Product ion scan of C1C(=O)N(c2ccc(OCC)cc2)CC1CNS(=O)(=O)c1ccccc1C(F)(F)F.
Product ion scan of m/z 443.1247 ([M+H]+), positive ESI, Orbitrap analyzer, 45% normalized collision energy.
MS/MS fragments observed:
{"x": [84.0441, 122.0598, 125.0151, 137.0834, 148.0754, 150.0912, 151.0990, 204.1021, 216.1025, 234.1369, 280.0885, 443.1260],
 "ab": [20.4, 23.2, 7.5, 12.1, 6.4, 100.0, 64.8, 12.9, 8.5, 15.5, 40.1, 7.6],
 "ion": ["C4H6NO+", "C7H8NO+", "", "C8H11NO+", "C9H10NO+", "C9H12NO+", "C9H13NO+", "C12H14NO2+", "", "", "", "C20H22F3N2O4S+"]}
